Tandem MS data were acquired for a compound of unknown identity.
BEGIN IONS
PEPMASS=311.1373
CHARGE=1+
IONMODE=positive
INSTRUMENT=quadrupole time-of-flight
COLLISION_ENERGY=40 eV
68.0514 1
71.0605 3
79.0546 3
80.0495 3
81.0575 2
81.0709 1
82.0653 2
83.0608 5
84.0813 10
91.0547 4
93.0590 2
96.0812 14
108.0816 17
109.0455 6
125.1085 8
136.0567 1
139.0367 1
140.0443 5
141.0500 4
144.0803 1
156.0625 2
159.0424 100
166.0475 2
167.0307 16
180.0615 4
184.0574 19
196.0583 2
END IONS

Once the [M+H]+ adduct is accounted for, M = 311.1373 - 1.0073 = 310.1300 Da.
Elemental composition C16H17F3N2O (+2.3 ppm, RDBE 8), picked from 38 formulas within 10 ppm.
Sub-formulas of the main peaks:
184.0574 C9H8F2NO+, loss of C7H10FN
167.0307 C9H5F2O+, loss of C7H13FN2
159.0424 C8H6F3+, loss of C8H12N2O
125.1085 C7H13N2+, loss of C9H5F3O
96.0812 C6H10N+, loss of C10H8F3NO
84.0813 C5H10N+, loss of C11H8F3NO
83.0608 C4H7N2+, loss of C12H11F3O
The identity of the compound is N#CCCN(CC1CC1)C(=O)Cc1cccc(C(F)(F)F)c1, formula C16H17F3N2O.
